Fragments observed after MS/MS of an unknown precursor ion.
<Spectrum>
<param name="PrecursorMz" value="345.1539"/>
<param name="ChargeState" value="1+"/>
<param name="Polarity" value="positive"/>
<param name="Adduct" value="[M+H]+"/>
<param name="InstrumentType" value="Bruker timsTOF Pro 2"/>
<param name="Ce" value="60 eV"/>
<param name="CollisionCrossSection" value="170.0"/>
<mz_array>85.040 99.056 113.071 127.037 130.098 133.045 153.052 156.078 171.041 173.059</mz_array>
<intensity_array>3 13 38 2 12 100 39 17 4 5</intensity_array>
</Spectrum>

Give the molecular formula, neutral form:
C15H19F3N4O2
SMILES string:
CNC(=O)NC1CN(C(=O)NCCc2ccc(C(F)(F)F)cc2)C1
